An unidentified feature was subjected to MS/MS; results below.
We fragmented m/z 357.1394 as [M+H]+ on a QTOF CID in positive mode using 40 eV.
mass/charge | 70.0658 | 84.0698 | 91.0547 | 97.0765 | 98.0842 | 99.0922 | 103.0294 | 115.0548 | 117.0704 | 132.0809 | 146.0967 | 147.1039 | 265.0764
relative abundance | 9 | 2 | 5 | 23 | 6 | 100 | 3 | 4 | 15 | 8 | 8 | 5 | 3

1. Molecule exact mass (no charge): 356.1307
2. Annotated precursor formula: C18H21N4O2S+
3. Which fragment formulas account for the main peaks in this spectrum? 146.0967 C10H12N+, 117.0704 C9H9+, 99.0922 C5H11N2+, 97.0765 C5H9N2+, 70.0658 C4H8N+
4. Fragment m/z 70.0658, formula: C4H8N+
5. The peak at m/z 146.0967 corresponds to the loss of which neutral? C8H9N3O2S
6. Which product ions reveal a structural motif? 91.0547 = benzyl/tropylium
7. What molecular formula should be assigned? C18H20N4O2S
8. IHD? 11
9. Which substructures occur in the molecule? tertiary amine; nitrile; sulfonamide; benzene ring; pyridine; piperazine
10. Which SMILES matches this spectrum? CN1CCN(S(=O)(=O)c2cncc(C#N)c2)CC1Cc1ccccc1
